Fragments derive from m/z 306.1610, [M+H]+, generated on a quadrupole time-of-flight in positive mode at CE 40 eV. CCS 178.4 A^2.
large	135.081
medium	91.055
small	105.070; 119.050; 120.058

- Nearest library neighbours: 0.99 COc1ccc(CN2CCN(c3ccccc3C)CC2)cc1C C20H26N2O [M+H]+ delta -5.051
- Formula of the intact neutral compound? C19H19N3O
- Telltale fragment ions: 91.055 = benzyl/tropylium
- 2D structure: COc1ccc(CNc2ccc(-c3ccccc3)nn2)cc1C
